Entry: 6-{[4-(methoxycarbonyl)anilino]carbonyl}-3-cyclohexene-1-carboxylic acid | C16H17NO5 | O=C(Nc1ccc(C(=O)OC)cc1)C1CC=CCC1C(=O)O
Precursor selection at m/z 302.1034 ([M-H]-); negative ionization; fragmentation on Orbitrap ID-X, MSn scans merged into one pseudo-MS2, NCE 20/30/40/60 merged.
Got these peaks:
90.035=0.043 "C6H4N-"
91.043=1.000 "C6H5N-"
107.050=0.144 "C7H7O-"
135.032=0.695 "C7H5NO2-"
150.056=0.549 "C8H8NO2-"
151.040=0.138 "C8H7O3-"
258.113=0.077 "C15H16NO3-"
302.102=0.034 "C16H16NO5-"
